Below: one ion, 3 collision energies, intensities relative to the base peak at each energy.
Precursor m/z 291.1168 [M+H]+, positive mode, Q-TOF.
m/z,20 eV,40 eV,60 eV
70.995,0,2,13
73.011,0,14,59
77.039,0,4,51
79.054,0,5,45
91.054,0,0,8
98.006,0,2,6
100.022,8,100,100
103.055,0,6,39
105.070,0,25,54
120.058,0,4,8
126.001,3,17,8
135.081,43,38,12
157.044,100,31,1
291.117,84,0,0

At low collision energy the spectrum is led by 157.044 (C6H9N2OS+); at high energy, 100.022 (C4H6NS+) takes over.
Question: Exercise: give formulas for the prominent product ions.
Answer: 157.044 C6H9N2OS+; 135.081 C9H11O+; 126.001 C5H4NOS+; 105.070 C8H9+; 103.055 C8H7+; 100.022 C4H6NS+; 79.054 C6H7+; 77.039 C6H5+
Question: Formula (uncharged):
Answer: C15H18N2O2S
Question: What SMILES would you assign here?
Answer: c1(C(C)N(C)C(=O)c2scnc2C)ccccc1OC
